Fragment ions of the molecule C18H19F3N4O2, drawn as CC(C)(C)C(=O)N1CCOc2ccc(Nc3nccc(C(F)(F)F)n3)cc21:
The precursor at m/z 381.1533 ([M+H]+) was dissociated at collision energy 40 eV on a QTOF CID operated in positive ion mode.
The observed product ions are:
106.0657 , 0.04 C7H8N+; 134.0606 , 0.09 C8H8NO+; 135.0680 , 0.06; 150.0785 , 0.04 C8H10N2O+; 254.0536 , 0.14 C11H7F3N3O+; 267.0853 , 0.26 C12H10F3N4+; 269.0640 , 0.05 C11H8F3N4O+; 297.0959 , 1.00 C13H12F3N4O+; 381.1537 , 0.15 C18H20F3N4O2+
